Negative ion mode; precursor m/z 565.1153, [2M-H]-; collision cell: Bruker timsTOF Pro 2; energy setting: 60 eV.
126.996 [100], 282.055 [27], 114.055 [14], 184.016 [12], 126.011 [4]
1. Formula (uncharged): C13H14ClNO4
2. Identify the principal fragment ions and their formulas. 184.016 C8H7ClNO2-; 126.996 C6H4ClO-; 114.055 C5H8NO2-
3. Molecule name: 1-[2-(2-chlorophenoxy)acetyl]pyrrolidine-3-carboxylic acid
4. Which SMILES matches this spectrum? O=C(O)C1CCN(C(=O)COc2ccccc2Cl)C1
